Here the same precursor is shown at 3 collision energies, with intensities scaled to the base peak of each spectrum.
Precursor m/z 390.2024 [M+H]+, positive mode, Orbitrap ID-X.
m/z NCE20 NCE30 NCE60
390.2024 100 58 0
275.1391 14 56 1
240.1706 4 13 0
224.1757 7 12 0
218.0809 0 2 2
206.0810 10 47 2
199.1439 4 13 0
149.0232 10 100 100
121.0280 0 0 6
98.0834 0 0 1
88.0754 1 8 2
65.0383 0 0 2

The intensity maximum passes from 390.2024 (C20H28N3O5+) at low energy to 149.0232 (C8H5O3+) at high energy.
1. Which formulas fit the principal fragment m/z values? 275.1391 C15H19N2O3+; 240.1706 C12H22N3O2+; 224.1757 C12H22N3O+; 206.0810 C11H12NO3+; 199.1439 C10H19N2O2+; 149.0232 C8H5O3+
2. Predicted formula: C20H27N3O5
3. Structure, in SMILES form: COCCN1CCC(N2CCCN(C(=O)c3ccc4c(c3)OCO4)CC2)C1=O
4. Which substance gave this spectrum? 3-[4-(2H-1,3-BENZODIOXOLE-5-CARBONYL)-1,4-DIAZEPAN-1-YL]-1-(2-METHOXYETHYL)PYRROLIDIN-2-ONE
